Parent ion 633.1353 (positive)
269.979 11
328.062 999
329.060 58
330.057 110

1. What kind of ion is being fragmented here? [2M+Na]+
2. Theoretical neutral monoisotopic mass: 305.0722
3. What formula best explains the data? C15H15NO4S
4. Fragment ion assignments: 328.062 C15H15NNaO4S+
5. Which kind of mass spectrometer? Bruker timsTOF Pro 2
6. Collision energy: stepped 20/40 eV
7. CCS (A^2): 232.5
